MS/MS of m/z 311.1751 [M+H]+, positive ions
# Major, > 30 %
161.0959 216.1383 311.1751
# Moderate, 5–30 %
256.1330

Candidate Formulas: C19H22N2O2 (-1.0 ppm), C16H26ClF3 (+1.0 ppm), C14H23ClN6 (+1.8 ppm); 13 CHNOPSFCl formulas within 5 ppm
Formula: C19H22N2O2
Fragments: 216.1383 C14H18NO+, 161.0959 C11H13O+
Smiles: CC(C)(C)c1ccc(C(=O)N2CC(Oc3ccncc3)C2)cc1
Instrument: Orbitrap ID-X
Collision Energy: 20% (normalized)
